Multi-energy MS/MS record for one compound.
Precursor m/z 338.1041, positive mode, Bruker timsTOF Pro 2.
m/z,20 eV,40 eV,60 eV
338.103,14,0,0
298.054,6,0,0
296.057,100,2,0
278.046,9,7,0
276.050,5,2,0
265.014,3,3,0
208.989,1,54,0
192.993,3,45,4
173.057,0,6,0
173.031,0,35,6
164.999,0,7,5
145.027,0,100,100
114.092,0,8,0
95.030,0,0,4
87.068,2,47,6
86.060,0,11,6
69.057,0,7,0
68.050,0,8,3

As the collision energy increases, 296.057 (C11H13F3NO3S+) gives way to 145.027 (C7H4F3+) as the dominant ion.
1. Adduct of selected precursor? [M+H]+
2. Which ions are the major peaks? 296.057 C11H13F3NO3S+; 208.989 C7H4F3O2S+; 192.993 C7H4F3OS+; 145.027 C7H4F3+; 87.068 C4H9NO+; 86.060 C4H8NO+
3. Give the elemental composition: C14H18F3NO3S
4. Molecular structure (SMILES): CC(C)N(C)C(=O)C(C)S(=O)(=O)c1cccc(C(F)(F)F)c1
